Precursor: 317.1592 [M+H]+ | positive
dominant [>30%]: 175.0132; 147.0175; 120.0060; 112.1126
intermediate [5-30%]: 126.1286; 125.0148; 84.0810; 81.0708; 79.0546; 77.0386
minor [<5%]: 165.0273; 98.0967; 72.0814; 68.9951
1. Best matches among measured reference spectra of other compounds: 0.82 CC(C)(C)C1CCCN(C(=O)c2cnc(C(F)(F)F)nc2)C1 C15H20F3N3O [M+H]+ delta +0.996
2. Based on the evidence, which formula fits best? C14H19F3N4O
3. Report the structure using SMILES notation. CCN1CCCCC1CNC(=O)c1cnc(C(F)(F)F)nc1
4. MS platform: Bruker timsTOF Pro 2
5. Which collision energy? 60 eV
6. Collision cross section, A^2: 175.6
